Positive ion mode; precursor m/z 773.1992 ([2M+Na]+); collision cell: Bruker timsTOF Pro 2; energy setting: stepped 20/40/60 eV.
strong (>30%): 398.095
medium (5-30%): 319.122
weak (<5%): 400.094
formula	C18H18FN3O3S
precursor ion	C36H36F2N6NaO6S2+
